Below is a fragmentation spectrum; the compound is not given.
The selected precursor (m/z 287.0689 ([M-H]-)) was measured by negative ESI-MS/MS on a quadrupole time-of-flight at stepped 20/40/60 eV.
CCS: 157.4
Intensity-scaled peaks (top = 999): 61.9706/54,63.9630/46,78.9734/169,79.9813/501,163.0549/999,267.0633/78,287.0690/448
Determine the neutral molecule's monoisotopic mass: 288.0755
Formula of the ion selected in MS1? C9H14F3N2O3S-
What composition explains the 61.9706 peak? NOS-
Mass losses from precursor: FH (hydrogen fluoride) to 267.0633
Identify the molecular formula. C9H15F3N2O3S
Anyone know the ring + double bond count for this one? 2
Structure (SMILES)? NS(=O)(=O)C1CCCN(C(=O)CCC(F)(F)F)C1
